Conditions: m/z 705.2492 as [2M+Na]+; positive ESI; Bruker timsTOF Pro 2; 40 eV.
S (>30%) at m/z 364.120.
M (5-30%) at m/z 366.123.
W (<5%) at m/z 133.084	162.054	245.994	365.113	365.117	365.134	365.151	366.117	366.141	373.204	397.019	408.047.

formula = C17H19N5OS
fragments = 364.120 C17H19N5NaOS+
rdbe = 11
